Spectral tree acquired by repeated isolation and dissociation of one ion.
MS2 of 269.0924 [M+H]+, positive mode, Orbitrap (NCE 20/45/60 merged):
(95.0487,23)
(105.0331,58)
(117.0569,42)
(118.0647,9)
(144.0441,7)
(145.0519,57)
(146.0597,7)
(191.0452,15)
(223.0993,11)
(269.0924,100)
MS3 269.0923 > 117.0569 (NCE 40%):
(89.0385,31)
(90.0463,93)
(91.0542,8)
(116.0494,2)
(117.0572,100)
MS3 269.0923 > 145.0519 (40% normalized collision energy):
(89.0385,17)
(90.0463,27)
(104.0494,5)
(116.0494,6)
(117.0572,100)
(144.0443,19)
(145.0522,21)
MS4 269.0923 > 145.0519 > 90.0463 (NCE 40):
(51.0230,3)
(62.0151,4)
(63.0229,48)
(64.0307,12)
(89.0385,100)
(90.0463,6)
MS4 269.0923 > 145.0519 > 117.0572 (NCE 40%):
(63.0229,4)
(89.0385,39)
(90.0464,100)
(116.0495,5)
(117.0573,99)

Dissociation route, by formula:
C15H13N2O3+ -(C7H6NO3)-> C8H7N+
C15H13N2O3+ -(C6H6NO2)-> C9H7NO+ -(C2HNO)-> C7H6+
C15H13N2O3+ -(C6H6NO2)-> C9H7NO+ -(CO)-> C8H7N+
Empirical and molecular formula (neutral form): C15H12N2O3. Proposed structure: O=C(C=CNc1cccc([N+](=O)[O-])c1)c1ccccc1.
